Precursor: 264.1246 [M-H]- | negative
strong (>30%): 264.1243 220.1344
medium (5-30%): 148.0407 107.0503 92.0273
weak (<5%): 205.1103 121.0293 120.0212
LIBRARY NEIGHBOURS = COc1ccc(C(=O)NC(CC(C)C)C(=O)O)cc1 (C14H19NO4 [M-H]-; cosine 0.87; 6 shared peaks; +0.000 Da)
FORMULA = C14H19NO4
PRECURSOR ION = C14H18NO4-
SMILES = COc1ccc(C(=O)NC(C(=O)O)C(C)(C)C)cc1
INSTRUMENT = Bruker timsTOF Pro 2
COLLISION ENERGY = stepped 20/40/60 eV
CCS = 168.8
